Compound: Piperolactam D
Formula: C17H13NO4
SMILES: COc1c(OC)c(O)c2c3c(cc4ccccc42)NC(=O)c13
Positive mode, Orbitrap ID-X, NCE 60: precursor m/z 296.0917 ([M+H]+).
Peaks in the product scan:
266.0453:5[C15H8NO4+] 263.0581:31[C16H9NO3+] 254.0453:6 238.0503:54[C14H8NO3+] 235.0634:17[C15H9NO2+] 227.0584:9 210.0555:14 207.0684:100[C14H9NO+] 182.0606:20 179.0735:94 178.0656:8 152.0623:30
